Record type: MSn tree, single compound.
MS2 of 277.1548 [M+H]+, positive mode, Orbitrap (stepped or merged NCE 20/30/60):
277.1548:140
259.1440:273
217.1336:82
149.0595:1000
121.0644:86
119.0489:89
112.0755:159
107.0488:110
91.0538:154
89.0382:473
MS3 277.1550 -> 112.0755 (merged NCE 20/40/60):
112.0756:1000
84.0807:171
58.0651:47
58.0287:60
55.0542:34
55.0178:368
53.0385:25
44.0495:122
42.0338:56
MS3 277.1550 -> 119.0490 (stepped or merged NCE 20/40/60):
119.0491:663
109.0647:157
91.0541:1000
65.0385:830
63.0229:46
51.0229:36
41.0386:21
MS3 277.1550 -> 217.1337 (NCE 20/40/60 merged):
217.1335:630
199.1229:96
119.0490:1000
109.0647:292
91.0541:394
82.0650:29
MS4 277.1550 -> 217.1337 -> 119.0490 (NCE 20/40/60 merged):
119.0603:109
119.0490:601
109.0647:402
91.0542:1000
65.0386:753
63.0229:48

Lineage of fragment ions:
C15H21N2O3+ -(C9H11NO2)-> C6H10NO+
C15H21N2O3+ -(C7H14N2O2)-> C8H7O+
C15H21N2O3+ -(C2H4O2)-> C13H17N2O+ -(C5H10N2)-> C8H7O+
1. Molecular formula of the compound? C15H20N2O3
2. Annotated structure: COCc1cccc(C(=O)NC2CCCN(C)C2=O)c1
